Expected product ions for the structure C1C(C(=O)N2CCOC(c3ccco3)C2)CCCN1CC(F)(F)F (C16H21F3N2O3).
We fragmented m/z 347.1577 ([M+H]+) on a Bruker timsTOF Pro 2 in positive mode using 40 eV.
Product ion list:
194.0798:4 166.0847:100 154.0873:6 138.0533:10 126.0534:6 110.0221:3
